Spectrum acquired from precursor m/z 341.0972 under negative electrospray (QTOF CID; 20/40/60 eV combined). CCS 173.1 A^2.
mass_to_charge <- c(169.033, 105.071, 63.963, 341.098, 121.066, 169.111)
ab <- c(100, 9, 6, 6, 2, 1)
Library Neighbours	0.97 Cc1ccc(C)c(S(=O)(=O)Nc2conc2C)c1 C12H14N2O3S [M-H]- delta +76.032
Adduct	[M-H]-
Formula	C18H18N2O3S
Fragments	169.033 C8H9O2S-, 105.071 C8H9-, 63.963 O2S-
Smiles	Cc1ccc(S(=O)(=O)Nc2c(C)noc2-c2ccccc2)cc1C
Name	3,4-dimethyl-N-(3-methyl-5-phenyl-1,2-oxazol-4-yl)benzene-1-sulfonamide
